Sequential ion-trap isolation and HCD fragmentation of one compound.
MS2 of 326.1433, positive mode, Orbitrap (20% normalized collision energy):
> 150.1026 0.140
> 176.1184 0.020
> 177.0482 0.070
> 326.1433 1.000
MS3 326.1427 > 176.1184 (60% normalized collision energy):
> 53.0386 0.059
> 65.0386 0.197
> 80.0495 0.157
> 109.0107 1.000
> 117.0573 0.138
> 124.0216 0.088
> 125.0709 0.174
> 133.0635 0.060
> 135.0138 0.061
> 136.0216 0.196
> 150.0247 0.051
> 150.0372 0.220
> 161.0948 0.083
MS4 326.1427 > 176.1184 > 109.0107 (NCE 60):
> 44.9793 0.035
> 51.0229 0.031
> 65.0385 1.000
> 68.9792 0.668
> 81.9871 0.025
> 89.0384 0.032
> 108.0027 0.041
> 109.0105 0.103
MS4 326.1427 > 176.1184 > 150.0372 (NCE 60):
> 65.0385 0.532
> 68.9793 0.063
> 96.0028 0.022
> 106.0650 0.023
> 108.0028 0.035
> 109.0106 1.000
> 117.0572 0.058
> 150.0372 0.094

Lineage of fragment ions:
C17H20N5S+ -(C7H6N2S)-> C10H14N3+
Adduct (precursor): [M+H]+. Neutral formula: C17H19N5S. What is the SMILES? CCc1cnc(N2CCN(c3nc4ccccc4s3)CC2)nc1.
